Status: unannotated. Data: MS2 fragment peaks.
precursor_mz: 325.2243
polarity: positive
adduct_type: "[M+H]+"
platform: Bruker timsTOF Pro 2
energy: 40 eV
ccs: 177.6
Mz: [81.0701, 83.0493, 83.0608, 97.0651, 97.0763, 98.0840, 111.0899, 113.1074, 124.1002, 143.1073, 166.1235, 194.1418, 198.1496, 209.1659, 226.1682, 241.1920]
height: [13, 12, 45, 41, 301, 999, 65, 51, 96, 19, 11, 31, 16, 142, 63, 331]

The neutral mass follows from [M+H]+ as 325.2243 - 1.0073 = 324.2170 Da.
At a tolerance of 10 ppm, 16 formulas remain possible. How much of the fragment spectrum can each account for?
C9H28N10OS +0.6 ppm, 94%
C16H28N4O3 +2.7 ppm, 97%
C10H29N8O2P +5.9 ppm, 97%
C9H25FN10O2 +7.5 ppm, 97%
C11H26F2N8O -8.5 ppm, 93%
Parsimony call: C16H28N4O3 (+2.7 ppm, RDBE 5) beats C10H29N8O2P, which covers the fragments equally but needs more heteroatom kinds.
With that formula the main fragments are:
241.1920 C13H25N2O2+, loss of C3H4N2O
226.1682 C12H22N2O2+, loss of C4H7N2O
209.1659 C12H21N2O+, loss of C4H8N2O2
124.1002 C7H12N2+, loss of C9H17N2O3
113.1074 C6H13N2+, loss of C10H16N2O3
98.0840 C5H10N2+, loss of C11H19N2O3
97.0763 C5H9N2+, loss of C11H20N2O3
Interpreted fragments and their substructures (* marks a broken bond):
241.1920 *C1CN(CC(OC)C2CCOCC2)CCN1C
209.1659 *C(CN1CCN(C)C(*)C1)C1CCOCC1
113.1074 *CN1CCN(C)C(*)C1
98.0840 *C1CN(*)CCN1C
Identified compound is 4-[2-methoxy-2-(oxan-4-yl)ethyl]-1-methyl-2-(3-methyl-1,2,4-oxadiazol-5-yl)piperazine; C16H28N4O3; o1nc(C)nc1C1CN(CC(OC)C2CCOCC2)CCN1C
